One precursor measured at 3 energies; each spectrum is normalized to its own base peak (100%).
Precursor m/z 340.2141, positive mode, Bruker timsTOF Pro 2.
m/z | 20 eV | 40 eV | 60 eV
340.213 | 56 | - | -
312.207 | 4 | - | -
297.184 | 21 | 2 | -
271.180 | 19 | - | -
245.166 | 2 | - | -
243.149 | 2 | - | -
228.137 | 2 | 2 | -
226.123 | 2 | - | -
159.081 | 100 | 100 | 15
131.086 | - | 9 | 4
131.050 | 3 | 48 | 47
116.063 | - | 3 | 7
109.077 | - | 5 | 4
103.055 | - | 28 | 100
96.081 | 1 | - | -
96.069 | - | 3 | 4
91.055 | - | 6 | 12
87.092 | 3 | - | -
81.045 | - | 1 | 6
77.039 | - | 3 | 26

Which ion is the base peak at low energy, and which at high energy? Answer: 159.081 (C11H11O+) and 103.055 (C8H7+), respectively.
ADDUCT	[M+H]+
FRAGMENTS	271.180 C17H23N2O+, 159.081 C11H11O+, 131.050 C9H7O+, 103.055 C8H7+, 91.055 C7H7+, 77.039 C6H5+
FORMULA	C19H25N5O
NAME	(3R,4S)-1-(3-cyclobutylbenzoyl)-N,N-dimethyl-4-(1H-1,2,3-triazol-1-yl)pyrrolidin-3-amine
SMILES	CN(C)C1CN(C(=O)c2cccc(C3CCC3)c2)CC1n1ccnn1
